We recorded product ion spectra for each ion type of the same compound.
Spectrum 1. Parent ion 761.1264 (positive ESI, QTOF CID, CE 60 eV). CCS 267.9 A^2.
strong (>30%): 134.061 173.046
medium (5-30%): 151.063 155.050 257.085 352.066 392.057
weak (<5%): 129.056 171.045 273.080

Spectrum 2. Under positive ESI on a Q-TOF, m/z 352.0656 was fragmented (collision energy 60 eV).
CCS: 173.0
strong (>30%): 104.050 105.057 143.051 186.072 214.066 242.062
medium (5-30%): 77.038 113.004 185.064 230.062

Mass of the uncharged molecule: 369.0686 from 761.1264 as [2M+Na]+; 369.0689 from 352.0656 as [M+H-H2O]+.
Formula: C16H16FNO6S
Fragments: from the [M+H-H2O]+ precursor, 143.051 C7H8FO2+, 105.057 C7H7N+, 104.050 C7H6N+, 77.038 C6H5+
Smiles: COc1cc(F)c(S(=O)(=O)Nc2c(C)cccc2C(=O)O)cc1OC
